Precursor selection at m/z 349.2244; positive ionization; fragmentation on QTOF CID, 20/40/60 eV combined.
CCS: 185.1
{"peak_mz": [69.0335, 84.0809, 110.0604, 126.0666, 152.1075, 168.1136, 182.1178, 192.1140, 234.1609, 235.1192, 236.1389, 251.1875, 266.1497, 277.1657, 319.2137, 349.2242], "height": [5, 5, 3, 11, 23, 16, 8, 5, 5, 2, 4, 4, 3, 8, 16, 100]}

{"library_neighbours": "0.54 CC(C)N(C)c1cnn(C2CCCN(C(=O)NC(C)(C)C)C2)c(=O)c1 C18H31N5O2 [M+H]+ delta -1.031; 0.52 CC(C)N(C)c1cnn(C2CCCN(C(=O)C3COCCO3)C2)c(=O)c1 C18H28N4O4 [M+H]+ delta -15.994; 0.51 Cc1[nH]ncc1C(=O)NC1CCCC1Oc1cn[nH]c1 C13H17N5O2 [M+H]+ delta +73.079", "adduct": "[M+H]+", "candidate_formulas": "C18H28N4O3 (+2.8 ppm), C18H28F4N2 (-5.0 ppm), C13H28F4N4O2 (+6.6 ppm), C15H32N4O3S (-6.9 ppm); 21 CHNOPSFCl formulas within 10 ppm", "formula": "C18H28N4O3", "precursor_ion": "C18H29N4O3+", "fragments": "319.2137 C17H27N4O2+, 277.1657 C14H21N4O2+, 234.1609 C13H20N3O+, 192.1140 C10H14N3O+, 182.1178 C10H16NO2+, 168.1136 C8H14N3O+, 152.1075 C9H14NO+, 126.0666 C5H8N3O+", "rdbe": "7", "groups": "amide; piperidine", "smiles": "CC(C)N(C)c1cnn(C2CCCN(C(=O)C3(C)COC3)C2)c(=O)c1"}
